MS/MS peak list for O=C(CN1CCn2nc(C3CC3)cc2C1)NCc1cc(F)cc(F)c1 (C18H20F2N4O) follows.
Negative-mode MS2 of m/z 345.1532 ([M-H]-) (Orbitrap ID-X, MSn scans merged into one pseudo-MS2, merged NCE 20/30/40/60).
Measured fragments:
#,Product m/z,Relative intensity,ion
1,72.0005,0.06,C6-
2,73.0083,0.38,C6H-
3,82.0298,0.07,C4H4NO-
4,93.0146,1.00,C6H2F-
5,113.0208,0.82,C6H3F2-
6,121.0771,0.24,C7H9N2-
7,140.0318,0.09,C7H4F2N-
8,142.0475,0.06,C7H6F2N-
9,168.0266,0.36,C8H4F2NO-
10,184.0580,0.71,C9H8F2NO-
11,225.0847,0.56,C11H11F2N2O-
12,345.1536,0.93,C18H19F2N4O-
